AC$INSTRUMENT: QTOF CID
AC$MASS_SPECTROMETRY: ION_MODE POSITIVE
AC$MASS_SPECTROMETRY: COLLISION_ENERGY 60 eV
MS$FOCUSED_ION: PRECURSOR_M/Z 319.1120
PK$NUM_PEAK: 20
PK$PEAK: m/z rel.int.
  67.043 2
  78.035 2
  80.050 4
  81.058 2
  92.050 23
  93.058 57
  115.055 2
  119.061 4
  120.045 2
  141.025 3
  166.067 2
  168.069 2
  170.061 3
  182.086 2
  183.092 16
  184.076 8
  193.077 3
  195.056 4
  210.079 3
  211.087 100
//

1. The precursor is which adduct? [M+H]+
2. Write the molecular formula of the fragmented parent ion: C16H19N2O3S+
3. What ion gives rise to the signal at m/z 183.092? C12H11N2+
4. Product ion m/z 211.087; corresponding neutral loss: C3H8O2S
5. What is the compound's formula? C16H18N2O3S
6. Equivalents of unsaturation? 9
7. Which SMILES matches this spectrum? c1(C)ccc(C(=O)Nc2ccccc2S(=O)(=O)C(C)C)cn1
